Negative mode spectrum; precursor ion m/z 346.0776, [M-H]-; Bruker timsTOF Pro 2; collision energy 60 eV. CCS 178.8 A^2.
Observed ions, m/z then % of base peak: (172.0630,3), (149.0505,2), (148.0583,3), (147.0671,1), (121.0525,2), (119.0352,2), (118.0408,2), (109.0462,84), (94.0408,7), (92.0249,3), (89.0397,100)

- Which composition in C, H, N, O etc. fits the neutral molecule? C15H14FN5O2S
- Moieties: aniline nitrogen, sulfonamide, benzene ring, pyrazole, pyrimidine, aryl fluoride
- Proposed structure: Cc1cc(NS(=O)(=O)c2c(C)cccc2F)n(-c2ncccn2)n1
